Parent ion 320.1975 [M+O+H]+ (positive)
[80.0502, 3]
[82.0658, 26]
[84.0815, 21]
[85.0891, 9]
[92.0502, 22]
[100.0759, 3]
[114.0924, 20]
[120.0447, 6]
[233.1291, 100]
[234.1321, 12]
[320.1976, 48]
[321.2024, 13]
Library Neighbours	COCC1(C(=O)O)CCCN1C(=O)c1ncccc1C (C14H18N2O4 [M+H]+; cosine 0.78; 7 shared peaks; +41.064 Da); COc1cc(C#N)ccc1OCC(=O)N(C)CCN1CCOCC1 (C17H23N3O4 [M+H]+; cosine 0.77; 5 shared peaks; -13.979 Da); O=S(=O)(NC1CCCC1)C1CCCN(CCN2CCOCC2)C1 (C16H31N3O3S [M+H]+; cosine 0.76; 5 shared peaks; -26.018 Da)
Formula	C17H25N3O2
Fragments	233.1291 C13H17N2O2+; 120.0447 C7H6NO+; 114.0924 C6H12NO+; 92.0502 C6H6N+; 85.0891 C5H11N+; 84.0815 C5H10N+; 82.0658 C5H8N+; 80.0502 C5H6N+
Rdbe	7
Smiles	COC1CC(CN2CCCC2)N(C(=O)Cc2cccnc2)C1
Name	1-[(2S,4S)-4-methoxy-2-[(pyrrolidin-1-yl)methyl]pyrrolidin-1-yl]-2-(pyridin-3-yl)ethan-1-one
Instrument	Bruker timsTOF Pro 2
Collision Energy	20/40/60 eV combined
Ccs	172.5
